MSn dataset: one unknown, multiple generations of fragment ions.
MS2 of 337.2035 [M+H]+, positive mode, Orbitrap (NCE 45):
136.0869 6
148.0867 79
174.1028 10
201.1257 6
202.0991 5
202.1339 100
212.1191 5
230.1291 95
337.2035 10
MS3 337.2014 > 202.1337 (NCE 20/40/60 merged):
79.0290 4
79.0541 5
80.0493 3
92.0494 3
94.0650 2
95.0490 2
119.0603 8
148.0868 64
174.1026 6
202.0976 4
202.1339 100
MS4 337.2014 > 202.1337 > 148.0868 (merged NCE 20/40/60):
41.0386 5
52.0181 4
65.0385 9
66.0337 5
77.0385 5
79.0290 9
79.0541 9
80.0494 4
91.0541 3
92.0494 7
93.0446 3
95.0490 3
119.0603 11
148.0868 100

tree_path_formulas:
C20H25N4O+ -(C8H9NO)-> C12H16N3+ -(C4H6)-> C8H10N3+
Q: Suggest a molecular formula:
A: C20H24N4O
Q: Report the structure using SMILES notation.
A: Cc1cccc(NC(=O)C2CCN(c3ccc(C4CC4)nn3)CC2)c1
